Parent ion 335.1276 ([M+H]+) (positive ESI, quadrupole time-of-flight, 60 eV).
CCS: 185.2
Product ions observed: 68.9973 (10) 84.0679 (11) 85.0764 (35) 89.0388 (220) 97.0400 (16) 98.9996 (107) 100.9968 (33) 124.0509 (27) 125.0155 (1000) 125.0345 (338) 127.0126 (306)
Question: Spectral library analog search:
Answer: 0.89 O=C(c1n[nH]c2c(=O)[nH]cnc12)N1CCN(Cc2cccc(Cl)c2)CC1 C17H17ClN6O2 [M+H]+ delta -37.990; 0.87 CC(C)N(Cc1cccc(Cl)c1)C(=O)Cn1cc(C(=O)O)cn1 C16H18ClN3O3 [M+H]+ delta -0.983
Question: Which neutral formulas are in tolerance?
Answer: C16H19ClN4O2 (+2.0 ppm), C13H23ClN4O2S (-8.1 ppm), C11H21F3N2O4S (+8.7 ppm); 74 CHNOPSFCl formulas within 10 ppm
Question: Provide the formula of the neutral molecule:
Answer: C16H19ClN4O2
Question: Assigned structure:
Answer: C1CN(Cc2cccc(Cl)c2)CCN1C(=O)c1[nH]nc(C)c1O
